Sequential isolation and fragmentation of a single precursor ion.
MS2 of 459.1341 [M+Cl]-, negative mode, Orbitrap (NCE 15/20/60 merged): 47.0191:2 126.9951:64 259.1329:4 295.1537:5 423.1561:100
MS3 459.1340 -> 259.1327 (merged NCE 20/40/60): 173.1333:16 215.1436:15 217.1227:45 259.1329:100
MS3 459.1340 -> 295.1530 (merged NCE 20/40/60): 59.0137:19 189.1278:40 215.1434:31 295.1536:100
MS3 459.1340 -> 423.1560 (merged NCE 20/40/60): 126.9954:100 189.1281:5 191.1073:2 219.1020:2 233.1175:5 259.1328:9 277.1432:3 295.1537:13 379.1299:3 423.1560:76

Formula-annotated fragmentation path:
C22H29Cl2O6- -(C6H10Cl2O3)-> C16H19O3-
C22H29Cl2O6- -(C6H6Cl2O)-> C16H23O5-
C22H29Cl2O6- -(ClH)-> C22H28ClO6-
- Neutral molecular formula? C22H29ClO6
- Ontology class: Eicosanoids
- Library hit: cloprostenol
- SMILES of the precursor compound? O=C(O)CCCC=CCC1C(O)CC(O)C1C=CC(O)COc1cccc(Cl)c1
